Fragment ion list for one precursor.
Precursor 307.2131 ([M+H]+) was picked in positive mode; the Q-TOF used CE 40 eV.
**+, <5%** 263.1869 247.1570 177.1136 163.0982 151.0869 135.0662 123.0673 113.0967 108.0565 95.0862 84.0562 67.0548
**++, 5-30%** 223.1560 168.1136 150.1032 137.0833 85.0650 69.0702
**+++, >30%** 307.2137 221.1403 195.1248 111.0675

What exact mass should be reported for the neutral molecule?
306.2056
Determine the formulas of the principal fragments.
221.1403 C11H17N4O+; 195.1248 C9H15N4O+; 111.0675 C4H7N4+
Identify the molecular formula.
C16H26N4O2
Degrees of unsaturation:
6
What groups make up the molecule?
aniline nitrogen; pyrimidine
Which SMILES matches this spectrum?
CC1CC(Nc2cc(NC3CCCOC3)ncn2)CC(C)O1
